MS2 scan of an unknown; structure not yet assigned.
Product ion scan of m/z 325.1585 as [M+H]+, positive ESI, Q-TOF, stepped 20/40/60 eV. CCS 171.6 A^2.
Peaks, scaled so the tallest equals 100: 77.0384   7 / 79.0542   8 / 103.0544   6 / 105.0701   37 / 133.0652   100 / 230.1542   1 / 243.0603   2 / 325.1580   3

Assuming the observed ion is [M+H]+, M is 325.1585 - 1.0073 = 324.1512 Da.
Searched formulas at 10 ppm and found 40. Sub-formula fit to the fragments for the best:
C16H24N2O3S +1.4 ppm, 99%
C17H17FN6 +4.2 ppm, 99%
C17H25O4P +6.7 ppm, 99%
Same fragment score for C16H24N2O3S and C17H17FN6; reported formula C16H24N2O3S (error +1.4 ppm, RDBE 6).
Fragment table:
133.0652 C9H9O+, loss of C7H16N2O2S
105.0701 C8H9+, loss of C8H16N2O3S
103.0544 C8H7+, loss of C8H18N2O3S
79.0542 C6H7+, loss of C10H18N2O3S
77.0384 C6H5+, loss of C10H20N2O3S; phenyl
Spectrum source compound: Cc1ccc(C(=O)N2CCCCC2CNS(C)(=O)=O)c(C)c1, C16H24N2O3S.
